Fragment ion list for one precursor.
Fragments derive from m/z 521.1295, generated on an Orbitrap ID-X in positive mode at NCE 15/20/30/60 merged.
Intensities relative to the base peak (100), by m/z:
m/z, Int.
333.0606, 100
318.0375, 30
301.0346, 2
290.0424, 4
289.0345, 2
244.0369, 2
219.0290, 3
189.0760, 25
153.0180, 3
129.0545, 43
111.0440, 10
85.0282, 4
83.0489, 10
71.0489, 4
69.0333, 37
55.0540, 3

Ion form [M+H]+; neutral M computed as 521.1295 - 1.0073 = 520.1222.
Within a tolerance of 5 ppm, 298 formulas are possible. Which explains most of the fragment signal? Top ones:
C19H21N8O8P +0.4 ppm, 100%
C25H28O8S2 -0.6 ppm, 100%
C24H24O13 +1.0 ppm, 100%
Parsimony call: C24H24O13 (+1.0 ppm, RDBE 13) beats C25H28O8S2, which covers the fragments equally but needs more heteroatom kinds.
Annotated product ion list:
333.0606 C16H13O8+, loss of C8H12O5
318.0375 C15H10O8+, loss of C9H15O5
189.0760 C8H13O5+, loss of C16H12O8
129.0545 C6H9O3+, loss of C18H16O10
111.0440 C6H7O2+, loss of C18H18O11
83.0489 C5H7O+, loss of C19H18O12
69.0333 C4H5O+, loss of C20H20O12
Substructures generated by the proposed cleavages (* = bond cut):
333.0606 *Oc1c(-c2cc(O)c(OC)c(O)c2)oc2cc(O)cc(O)c2c1=O
318.0375 *Oc1c(O)cc(-c2oc3cc(O)cc(O)c3c(=O)c2O*)cc1O
189.0760 *C1OC(C)C(OC(C)=O)C(O)C1O
111.0440 *c1cc(O)c(*)c(O)c1
Compound: COc1c(O)cc(-c2oc3cc(O)cc(O)c3c(=O)c2OC2OC(C)C(OC(C)=O)C(O)C2O)cc1O; Formula: C24H24O13
Natural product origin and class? Shikimates and Phenylpropanoids > Flavonoids
Isolated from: Syzygium cumini
